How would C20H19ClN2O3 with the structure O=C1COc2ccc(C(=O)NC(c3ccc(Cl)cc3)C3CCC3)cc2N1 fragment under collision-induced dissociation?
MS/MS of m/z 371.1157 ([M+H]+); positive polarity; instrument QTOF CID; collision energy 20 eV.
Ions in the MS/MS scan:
371.115 6 C20H20ClN2O3+
193.061 30 C9H9N2O3+
179.063 100 C11H12Cl+
176.035 2 C9H6NO3+
150.055 3 C8H8NO2+
125.016 46 C7H6Cl+
67.054 4 C5H7+
Ion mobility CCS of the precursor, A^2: 193.7
